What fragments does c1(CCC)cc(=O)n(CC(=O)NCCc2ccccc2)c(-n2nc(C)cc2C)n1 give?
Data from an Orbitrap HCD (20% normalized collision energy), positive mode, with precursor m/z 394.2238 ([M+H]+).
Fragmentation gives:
moz = [233.1397,245.1396,273.1347,394.2235]
i = [13,5,25,100]
label = ["C12H17N4O+","C13H17N4O+","C14H17N4O2+","C22H28N5O2+"]
